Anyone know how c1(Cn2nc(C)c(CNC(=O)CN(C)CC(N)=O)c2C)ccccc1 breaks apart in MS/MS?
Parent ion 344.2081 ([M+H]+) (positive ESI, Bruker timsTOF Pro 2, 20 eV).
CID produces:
peak_mz	153.1024	188.1245	199.1227	216.1183	244.1435	311.0856	311.1848
Rel. Int.	4	6	100	7	4	4	5
